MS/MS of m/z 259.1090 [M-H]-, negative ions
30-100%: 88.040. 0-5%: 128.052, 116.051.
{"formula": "C14H16N2O3", "precursor_ion": "C14H15N2O3-", "fragments": "128.052 C9H6N-, 88.040 C3H6NO2-", "smiles": "CC(NC(=O)Cc1cn(C)c2ccccc12)C(=O)O", "instrument": "Bruker timsTOF Pro 2", "collision_energy": "60 eV", "ccs": "167.2"}
